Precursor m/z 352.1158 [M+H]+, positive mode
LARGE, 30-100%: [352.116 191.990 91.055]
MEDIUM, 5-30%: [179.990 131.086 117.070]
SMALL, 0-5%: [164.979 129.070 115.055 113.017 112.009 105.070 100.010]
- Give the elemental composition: C16H21N3O2S2
- Product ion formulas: 179.990 C3H6N3O2S2+; 131.086 C10H11+; 117.070 C9H9+; 115.055 C9H7+; 91.055 C7H7+
- Which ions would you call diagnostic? 91.055 = benzyl/tropylium
- Output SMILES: NS(=O)(=O)c1cnc(N2CCCCC2CCc2ccccc2)s1
- Instrument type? Bruker timsTOF Pro 2
- Collision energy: stepped 20/40/60 eV
- Collision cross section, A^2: 179.4
